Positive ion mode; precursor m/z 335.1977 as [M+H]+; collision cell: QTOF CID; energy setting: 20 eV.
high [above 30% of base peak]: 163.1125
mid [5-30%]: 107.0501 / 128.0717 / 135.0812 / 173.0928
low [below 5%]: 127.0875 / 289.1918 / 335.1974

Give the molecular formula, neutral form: C18H26N2O4. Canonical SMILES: CCOc1ccccc1C(CC)NC(=O)CN1CCCC1C(=O)O. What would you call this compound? 1-({[1-(2-ethoxyphenyl)propyl]carbamoyl}methyl)pyrrolidine-2-carboxylic acid.
